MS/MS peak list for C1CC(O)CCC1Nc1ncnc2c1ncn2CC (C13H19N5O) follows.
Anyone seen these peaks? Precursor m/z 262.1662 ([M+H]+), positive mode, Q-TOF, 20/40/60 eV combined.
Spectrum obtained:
77.040 2 C6H5+
79.054 8 C6H7+
81.070 12 C6H9+
92.024 2
94.040 3
119.036 22 C5H3N4+
136.062 61 C5H6N5+
164.094 88 C7H10N5+
244.156 4 C13H18N5+
262.167 100 C13H20N5O+
CCS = 163.2
